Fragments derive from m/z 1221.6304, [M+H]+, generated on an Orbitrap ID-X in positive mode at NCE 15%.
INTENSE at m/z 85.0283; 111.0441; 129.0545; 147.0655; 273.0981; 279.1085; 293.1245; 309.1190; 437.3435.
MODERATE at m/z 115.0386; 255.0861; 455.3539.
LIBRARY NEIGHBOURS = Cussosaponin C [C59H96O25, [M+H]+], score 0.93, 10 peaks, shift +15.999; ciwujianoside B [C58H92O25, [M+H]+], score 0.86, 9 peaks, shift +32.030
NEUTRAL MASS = 1220.6190
FORMULA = C59H96O26
FRAGMENTS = 309.1190 C12H21O9+; 293.1245 C12H21O8+; 279.1085 C11H19O8+; 273.0981 C12H17O7+; 147.0655 C6H11O4+; 129.0545 C6H9O3+; 111.0441 C6H7O2+; 85.0283 C4H5O2+
SMILES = C1(OC2OC(C)C(O)C(O)C2O)C(OC2CCC3(C)C(CCC4(C)C3CCC3C5C(C(=C)C)CCC5(C(=O)OC5OC(COC6OC(CO)C(OC7OC(C)C(O)C(O)C7O)C(O)C6O)C(O)C(O)C5O)CCC34C)C2(C)CO)OCC(O)C1O
NAME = Anemoside B4
MAIN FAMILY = Ranunculaceae
